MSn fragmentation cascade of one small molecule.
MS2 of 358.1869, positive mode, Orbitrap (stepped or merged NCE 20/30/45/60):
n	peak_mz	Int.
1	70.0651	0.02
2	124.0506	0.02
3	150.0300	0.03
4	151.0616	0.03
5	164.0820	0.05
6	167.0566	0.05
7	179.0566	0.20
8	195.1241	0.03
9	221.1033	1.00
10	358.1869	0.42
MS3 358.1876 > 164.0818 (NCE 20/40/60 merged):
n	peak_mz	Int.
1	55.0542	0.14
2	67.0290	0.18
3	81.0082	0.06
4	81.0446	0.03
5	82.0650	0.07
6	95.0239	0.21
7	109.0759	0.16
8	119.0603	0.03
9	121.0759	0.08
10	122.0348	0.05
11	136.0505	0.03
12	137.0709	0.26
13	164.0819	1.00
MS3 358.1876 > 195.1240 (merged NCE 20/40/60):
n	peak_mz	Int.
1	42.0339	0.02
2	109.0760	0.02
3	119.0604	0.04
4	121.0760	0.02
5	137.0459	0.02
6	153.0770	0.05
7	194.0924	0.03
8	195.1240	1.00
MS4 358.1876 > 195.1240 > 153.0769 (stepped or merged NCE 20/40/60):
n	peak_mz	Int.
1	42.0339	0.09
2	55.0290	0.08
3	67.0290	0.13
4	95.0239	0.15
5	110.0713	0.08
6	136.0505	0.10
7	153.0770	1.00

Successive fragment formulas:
C18H24N5O3+ -(C10H14N2O2)-> C8H10N3O+
C18H24N5O3+ -(C9H9NO2)-> C9H15N4O+ -(C3H6)-> C6H9N4O+
1. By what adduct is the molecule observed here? [M+H]+
2. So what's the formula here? C18H23N5O3
3. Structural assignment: COc1ccc(NC(=O)Nc2cnc(OC)nc2N2CCCC2)c(C)c1
